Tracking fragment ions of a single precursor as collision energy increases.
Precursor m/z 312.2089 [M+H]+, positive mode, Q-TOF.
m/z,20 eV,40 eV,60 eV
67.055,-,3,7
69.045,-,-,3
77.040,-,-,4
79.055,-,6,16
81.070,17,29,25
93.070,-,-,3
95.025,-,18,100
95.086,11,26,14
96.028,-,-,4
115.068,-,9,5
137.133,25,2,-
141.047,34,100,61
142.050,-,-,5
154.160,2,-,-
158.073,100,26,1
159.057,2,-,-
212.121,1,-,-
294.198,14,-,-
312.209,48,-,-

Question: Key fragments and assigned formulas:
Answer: 294.198 C16H25FN3O+; 158.073 C6H9FN3O+; 141.047 C6H6FN2O+; 137.133 C10H17+; 95.086 C7H11+; 81.070 C6H9+; 79.055 C6H7+
Question: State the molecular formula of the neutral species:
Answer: C16H26FN3O2
Question: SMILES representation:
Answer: CC(C)C(NC(=O)c1cnn(CCF)c1)C1(CO)CCCC1
Question: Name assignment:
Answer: 1-(2-fluoroethyl)-N-{1-[1-(hydroxymethyl)cyclopentyl]-2-methylpropyl}-1H-pyrazole-4-carboxamide
